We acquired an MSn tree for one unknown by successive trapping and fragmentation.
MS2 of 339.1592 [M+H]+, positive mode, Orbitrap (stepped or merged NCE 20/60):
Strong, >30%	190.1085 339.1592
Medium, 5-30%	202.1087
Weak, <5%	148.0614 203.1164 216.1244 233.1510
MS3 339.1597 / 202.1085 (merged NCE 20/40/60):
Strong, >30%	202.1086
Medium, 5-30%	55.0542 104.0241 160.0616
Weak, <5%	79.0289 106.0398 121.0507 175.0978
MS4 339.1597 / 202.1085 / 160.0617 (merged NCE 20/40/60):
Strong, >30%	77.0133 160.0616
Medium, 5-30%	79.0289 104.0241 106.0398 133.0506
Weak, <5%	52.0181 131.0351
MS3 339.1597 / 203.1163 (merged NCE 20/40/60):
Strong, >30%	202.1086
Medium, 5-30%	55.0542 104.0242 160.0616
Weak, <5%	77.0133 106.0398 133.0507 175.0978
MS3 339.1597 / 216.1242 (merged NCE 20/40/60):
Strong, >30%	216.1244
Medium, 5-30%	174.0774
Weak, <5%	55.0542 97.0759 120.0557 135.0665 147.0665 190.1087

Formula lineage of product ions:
C14H23N6O2S+, minus C4H11NO2S gives C10H12N5+, minus C3H6 gives C7H6N5+
C14H23N6O2S+, minus C4H10NO2S gives C10H13N5+
C14H23N6O2S+, minus C3H9NO2S gives C11H14N5+
Formula	C14H22N6O2S
Smiles	CCCS(=O)(=O)NCCn1ncc2c(N3CCCC3)ncnc21
